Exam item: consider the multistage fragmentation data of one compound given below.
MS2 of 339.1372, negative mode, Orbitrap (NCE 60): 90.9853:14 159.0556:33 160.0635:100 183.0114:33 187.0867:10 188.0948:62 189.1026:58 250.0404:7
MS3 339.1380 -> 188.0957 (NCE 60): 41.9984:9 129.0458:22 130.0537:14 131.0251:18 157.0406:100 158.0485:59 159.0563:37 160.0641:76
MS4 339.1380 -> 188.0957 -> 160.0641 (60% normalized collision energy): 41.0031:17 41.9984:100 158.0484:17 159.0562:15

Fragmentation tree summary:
C16H23N2O4S- -(C5H11O3S)-> C11H12N2O- -(C2H4)-> C9H8N2O-
Ionized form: [M-H]-. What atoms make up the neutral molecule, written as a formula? C16H24N2O4S. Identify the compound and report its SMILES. CCN1C(=O)CCc2cc(NS(=O)(=O)CCOC(C)C)ccc21.
